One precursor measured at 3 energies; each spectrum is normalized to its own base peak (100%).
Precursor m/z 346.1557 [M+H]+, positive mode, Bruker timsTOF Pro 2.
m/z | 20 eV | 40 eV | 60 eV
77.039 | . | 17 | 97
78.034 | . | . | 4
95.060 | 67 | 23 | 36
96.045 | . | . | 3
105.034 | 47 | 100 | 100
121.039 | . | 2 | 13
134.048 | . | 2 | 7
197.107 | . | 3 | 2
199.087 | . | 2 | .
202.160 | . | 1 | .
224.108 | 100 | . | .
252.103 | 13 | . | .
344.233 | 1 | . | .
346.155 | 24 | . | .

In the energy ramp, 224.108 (C15H14NO+) starts as the base peak and 105.034 (C7H5O+) ends as it.
Q: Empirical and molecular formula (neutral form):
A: C21H19N3O2
Q: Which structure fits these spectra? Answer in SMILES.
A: O=C(NC(Cc1ccccc1)C(=O)Nc1cccnc1)c1ccccc1
